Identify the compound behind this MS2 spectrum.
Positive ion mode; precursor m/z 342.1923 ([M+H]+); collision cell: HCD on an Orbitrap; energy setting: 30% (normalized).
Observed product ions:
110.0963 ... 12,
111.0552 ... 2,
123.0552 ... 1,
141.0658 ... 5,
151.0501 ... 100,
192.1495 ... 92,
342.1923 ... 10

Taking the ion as [M+H]+, the neutral mass is 342.1923 - 1.0073 = 341.1850 Da.
Of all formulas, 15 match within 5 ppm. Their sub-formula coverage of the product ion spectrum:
C18H23N5O2 -0.4 ppm, 100%
C10H25ClFN9O -1.3 ppm, 96%
C13H24ClN9 +2.1 ppm, 97%
C15H24FN5O3 -3.8 ppm, 100%
Tied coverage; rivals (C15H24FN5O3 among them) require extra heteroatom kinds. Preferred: C18H23N5O2, -0.4 ppm, RDBE 10.
Fragment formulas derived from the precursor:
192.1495 C11H18N3+, loss of C7H6N2O2
151.0501 C7H7N2O2+, loss of C11H17N3
110.0963 C7H12N+, loss of C11H12N4O2
Likely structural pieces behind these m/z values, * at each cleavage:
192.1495 *N1C2CCC1CC(n1cc(C)cn1)C2
151.0501 *C(=O)Cn1cnc(C)cc1=O
110.0963 *C1CC2CCC(C1)N2*
Structure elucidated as Cc1cnn(C2CC3CCC(C2)N3C(=O)Cn2cnc(C)cc2=O)c1; its formula is C18H23N5O2.
